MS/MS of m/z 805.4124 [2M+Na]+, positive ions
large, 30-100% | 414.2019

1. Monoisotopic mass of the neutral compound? 391.2121
2. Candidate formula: C21H25N7O
3. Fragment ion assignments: 414.2019 C21H25N7NaO+
4. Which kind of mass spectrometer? Bruker timsTOF Pro 2
5. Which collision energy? 20 eV
6. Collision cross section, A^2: 286.0
